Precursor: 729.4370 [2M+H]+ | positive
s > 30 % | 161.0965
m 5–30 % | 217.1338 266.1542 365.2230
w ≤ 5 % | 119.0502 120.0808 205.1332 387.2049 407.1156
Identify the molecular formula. C23H28N2O2. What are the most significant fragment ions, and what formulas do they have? 365.2230 C23H29N2O2+, 217.1338 C13H17N2O+, 161.0965 C11H13O+. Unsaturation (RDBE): 11. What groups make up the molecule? lactam, aniline nitrogen, benzene ring. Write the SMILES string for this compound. CC1(C)Cc2cccc(CNc3cccc(CN4CCCCC4=O)c3)c2O1. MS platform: Bruker timsTOF Pro 2. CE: 40 eV. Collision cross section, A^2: 258.2.
